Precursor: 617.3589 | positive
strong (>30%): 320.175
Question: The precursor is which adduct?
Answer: [2M+Na]+
Question: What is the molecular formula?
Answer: C18H23N3O
Question: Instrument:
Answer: Bruker timsTOF Pro 2
Question: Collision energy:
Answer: 20 eV
Question: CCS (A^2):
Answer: 239.8
